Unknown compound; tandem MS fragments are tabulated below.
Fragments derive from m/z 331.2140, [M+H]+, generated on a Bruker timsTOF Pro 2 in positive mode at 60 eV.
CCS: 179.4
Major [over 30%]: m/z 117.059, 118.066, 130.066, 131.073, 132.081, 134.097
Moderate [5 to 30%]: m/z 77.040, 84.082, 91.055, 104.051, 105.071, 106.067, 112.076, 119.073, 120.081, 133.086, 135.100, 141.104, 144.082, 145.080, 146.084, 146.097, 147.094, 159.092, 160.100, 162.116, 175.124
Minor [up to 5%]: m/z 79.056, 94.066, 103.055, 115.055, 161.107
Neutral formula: C18H26N4O2
Identify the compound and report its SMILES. CN1CCN(CC(=O)N2CCCC(C(N)=O)C2)Cc2ccccc21
